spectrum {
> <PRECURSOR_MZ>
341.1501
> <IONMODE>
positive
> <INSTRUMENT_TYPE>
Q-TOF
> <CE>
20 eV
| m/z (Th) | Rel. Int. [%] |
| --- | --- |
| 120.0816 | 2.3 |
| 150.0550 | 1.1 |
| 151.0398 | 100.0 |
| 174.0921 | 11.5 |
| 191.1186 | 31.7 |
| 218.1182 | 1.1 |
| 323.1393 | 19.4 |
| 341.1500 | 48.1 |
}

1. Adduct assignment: [M+H]+
2. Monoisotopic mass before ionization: 340.1423
3. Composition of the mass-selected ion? C19H21N2O4+
4. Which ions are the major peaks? 323.1393 C19H19N2O3+; 191.1186 C11H15N2O+; 151.0398 C8H7O3+
5. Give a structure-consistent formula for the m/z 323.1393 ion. C19H19N2O3+
6. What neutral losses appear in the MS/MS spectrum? H2O (water) to 323.1393
7. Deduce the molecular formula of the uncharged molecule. C19H20N2O4
8. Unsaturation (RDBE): 11
9. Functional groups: amide, lactam, phenol, methoxy, benzene ring
10. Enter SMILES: COc1cccc(C(=O)NC2CC(C)N(c3ccccc3)C2=O)c1O
